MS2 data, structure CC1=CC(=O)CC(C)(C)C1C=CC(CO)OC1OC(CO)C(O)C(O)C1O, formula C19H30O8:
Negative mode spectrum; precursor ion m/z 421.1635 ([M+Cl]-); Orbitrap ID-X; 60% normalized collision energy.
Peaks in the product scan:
strong (>30%): 109.0658 121.0293 124.0163 125.0239 152.0113 191.0346 196.0369 197.0086
